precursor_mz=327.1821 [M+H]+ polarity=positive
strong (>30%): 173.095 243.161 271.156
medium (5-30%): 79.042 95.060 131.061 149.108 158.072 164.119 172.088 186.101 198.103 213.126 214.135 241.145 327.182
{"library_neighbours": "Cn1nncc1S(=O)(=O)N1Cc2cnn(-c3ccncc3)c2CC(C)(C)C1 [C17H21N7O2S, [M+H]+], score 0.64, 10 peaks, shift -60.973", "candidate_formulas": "C15H31FO2S2 (-0.4 ppm), C12H28Cl2N6 (-1.3 ppm), C18H22N4O2 (+1.7 ppm), C17H26O6 (+5.8 ppm), C16H32Cl2O2 (-9.5 ppm); 34 CHNOPSFCl formulas within 10 ppm", "formula": "C18H22N4O2", "fragments": "271.156 C15H19N4O+; 243.161 C14H19N4+; 172.088 C10H10N3+", "groups": "amide, alcohol, pyridine, pyrazole", "smiles": "C=CC(O)C(=O)N1Cc2cnn(-c3ccncc3)c2CC(C)(C)C1", "instrument": "Bruker timsTOF Pro 2", "collision_energy": "40 eV", "ccs": "184.2"}
